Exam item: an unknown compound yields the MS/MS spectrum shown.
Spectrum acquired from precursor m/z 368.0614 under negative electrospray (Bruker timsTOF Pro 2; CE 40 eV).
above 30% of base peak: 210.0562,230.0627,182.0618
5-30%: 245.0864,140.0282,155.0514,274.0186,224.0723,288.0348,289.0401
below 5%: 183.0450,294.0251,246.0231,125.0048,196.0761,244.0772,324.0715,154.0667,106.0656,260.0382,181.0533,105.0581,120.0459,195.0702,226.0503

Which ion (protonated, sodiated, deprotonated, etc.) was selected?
[M-H]-
Monoisotopic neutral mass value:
369.0682
Assign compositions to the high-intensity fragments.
294.0251 C13H9FNO4S-, 155.0514 C8H8FO2-, 140.0282 C7H5FO2-
Formula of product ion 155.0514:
C8H8FO2-
What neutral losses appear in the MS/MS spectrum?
C3H6O2 (C3H6O2 (methyl acetate or propionic acid)) to 294.0251
Which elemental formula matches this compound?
C16H16FNO6S
Number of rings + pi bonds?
9
Can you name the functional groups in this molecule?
carboxylic acid; methoxy; aniline nitrogen; sulfonamide; benzene ring; aryl fluoride
Assigned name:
2-(2-fluoro-4,5-dimethoxybenzenesulfonamido)-3-methylbenzoic acid
Can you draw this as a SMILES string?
O=C(O)c1cccc(C)c1NS(=O)(=O)c1cc(OC)c(OC)cc1F
